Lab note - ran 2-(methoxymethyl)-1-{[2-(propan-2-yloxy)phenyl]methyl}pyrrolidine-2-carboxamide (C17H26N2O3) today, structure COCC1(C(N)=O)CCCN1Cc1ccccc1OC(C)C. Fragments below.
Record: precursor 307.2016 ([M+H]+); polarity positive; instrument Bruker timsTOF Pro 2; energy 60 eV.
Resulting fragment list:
m/z 107.0493 | rel 100
m/z 77.0386 | rel 67
m/z 79.0543 | rel 40
m/z 91.0543 | rel 8
